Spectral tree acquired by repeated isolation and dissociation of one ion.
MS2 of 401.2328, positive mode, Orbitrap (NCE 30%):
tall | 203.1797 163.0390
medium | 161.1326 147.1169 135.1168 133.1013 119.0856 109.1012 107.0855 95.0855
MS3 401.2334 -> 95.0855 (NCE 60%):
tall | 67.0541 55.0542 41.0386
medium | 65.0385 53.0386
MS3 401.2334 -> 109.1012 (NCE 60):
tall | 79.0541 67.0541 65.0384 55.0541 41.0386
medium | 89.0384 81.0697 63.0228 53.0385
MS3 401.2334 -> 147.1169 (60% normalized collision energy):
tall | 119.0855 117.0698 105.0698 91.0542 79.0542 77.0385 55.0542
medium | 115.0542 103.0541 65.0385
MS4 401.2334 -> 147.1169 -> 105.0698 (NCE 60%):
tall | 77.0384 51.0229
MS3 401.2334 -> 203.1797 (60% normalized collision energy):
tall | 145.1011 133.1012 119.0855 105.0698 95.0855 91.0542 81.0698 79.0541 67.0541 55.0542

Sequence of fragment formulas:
C24H33O5+ -(C17H22O5)-> C7H11+
C24H33O5+ -(C16H20O5)-> C8H13+
C24H33O5+ -(C13H18O5)-> C11H15+ -(C3H6)-> C8H9+
C24H33O5+ -(C9H10O5)-> C15H23+
Q: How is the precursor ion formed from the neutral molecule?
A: [M+H]+
Q: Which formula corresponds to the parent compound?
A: C24H32O5
Q: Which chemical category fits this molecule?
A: Coumarins and derivatives
Q: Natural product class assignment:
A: Shikimates and Phenylpropanoids > Coumarins > Simple coumarins
Q: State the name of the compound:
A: 7-[(2,6-dihydroxy-2,5,5,8a-tetramethyl-3,4,4a,6,7,8-hexahydro-1H-naphthalen-1-yl)methoxy]chromen-2-one
Q: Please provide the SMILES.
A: CC1(O)CCC2C(C)(C)C(O)CCC2(C)C1COc1ccc2ccc(=O)oc2c1
